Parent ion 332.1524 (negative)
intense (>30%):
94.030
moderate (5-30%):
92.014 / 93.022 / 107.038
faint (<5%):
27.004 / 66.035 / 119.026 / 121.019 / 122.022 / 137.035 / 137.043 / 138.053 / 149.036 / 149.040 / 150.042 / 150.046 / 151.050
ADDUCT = [M-H]-
FORMULA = C16H20FN5O2
SMILES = Cn1ccnc1CN1CC(F)CC1CNC(=O)c1cccnc1O
INSTRUMENT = Bruker timsTOF Pro 2
COLLISION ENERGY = 60 eV
CCS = 177.2
